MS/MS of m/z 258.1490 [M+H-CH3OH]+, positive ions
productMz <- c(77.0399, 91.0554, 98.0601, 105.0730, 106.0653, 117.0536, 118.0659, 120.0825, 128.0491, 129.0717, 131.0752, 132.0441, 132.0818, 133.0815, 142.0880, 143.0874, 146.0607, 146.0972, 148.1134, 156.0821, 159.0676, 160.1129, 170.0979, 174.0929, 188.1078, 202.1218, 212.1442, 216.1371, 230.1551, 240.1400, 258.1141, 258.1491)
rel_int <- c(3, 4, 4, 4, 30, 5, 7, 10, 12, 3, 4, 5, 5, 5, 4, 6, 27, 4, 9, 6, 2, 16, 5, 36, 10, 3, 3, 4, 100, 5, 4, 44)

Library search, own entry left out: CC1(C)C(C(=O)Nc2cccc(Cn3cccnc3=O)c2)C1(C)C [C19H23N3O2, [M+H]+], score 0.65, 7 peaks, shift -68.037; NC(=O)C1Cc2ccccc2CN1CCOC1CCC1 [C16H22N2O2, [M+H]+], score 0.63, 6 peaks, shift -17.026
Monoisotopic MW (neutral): 289.1678
Assigned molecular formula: C17H23NO3
Compound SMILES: COC(=O)CCCCC(=O)N1CCC(C)c2ccccc21
Instrument: Bruker timsTOF Pro 2
Collision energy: 20/40/60 eV combined
CCS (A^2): 157.7
